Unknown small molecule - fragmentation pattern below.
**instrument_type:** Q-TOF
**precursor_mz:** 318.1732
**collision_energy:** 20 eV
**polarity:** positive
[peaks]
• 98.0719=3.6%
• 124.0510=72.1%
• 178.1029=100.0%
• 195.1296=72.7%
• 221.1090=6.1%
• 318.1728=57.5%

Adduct [M+H]+ -> M = 318.1732 - 1.0073 = 317.1659 Da
Taking C16H20FN5O from the 23 candidates at 10 ppm (+2.3 ppm error, RDBE 9).
Major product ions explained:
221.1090 C12H14FN2O+, loss of C4H7N3
195.1296 C11H16FN2+, loss of C5H5N3O
178.1029 C11H13FN+, loss of C5H8N4O
124.0510 C5H6N3O+, loss of C11H15FN2
98.0719 C4H8N3+, loss of C12H13FN2O
Fragment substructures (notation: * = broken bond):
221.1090 *C(=O)NC1CCCN(c2ccccc2F)C1
195.1296 *NC1CCCN(c2ccccc2F)C1
178.1029 *C1CCCN(c2ccccc2F)C1
124.0510 *C(=O)Nc1ccn(C)n1
Top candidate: 1-[1-(2-fluorophenyl)piperidin-3-yl]-3-(1-methyl-1H-pyrazol-3-yl)urea, C16H20FN5O, SMILES Cn1ccc(NC(=O)NC2CCCN(c3ccccc3F)C2)n1
